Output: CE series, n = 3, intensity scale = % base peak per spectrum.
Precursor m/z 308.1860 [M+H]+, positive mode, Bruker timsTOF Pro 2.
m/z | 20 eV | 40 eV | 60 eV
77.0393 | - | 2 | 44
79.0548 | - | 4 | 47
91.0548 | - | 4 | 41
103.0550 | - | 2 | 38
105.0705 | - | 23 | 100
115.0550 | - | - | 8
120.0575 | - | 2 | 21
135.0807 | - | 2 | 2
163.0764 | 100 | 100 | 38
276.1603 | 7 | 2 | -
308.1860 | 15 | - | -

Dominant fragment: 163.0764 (C10H11O2+) at low energy, 105.0705 (C8H9+) at high energy.
Fragmentation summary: 163.0764 C10H11O2+; 120.0575 C8H8O+; 105.0705 C8H9+; 103.0550 C8H7+; 91.0548 C7H7+; 79.0548 C6H7+; 77.0393 C6H5+. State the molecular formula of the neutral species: C17H25NO4. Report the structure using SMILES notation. COCC1CC(OC)CN1C(=O)c1cc(C)c(OC)c(C)c1.
